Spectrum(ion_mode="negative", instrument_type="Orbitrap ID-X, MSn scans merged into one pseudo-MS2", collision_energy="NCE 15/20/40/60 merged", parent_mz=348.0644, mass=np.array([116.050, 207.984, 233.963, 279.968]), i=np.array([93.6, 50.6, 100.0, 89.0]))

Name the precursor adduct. [M+Cl]-
Formula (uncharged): C17H15NO5
Tentative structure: CC(=O)Nc1ccc(OC2(C)OC(=O)c3ccccc3O2)cc1
Which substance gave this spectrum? Parcetasal
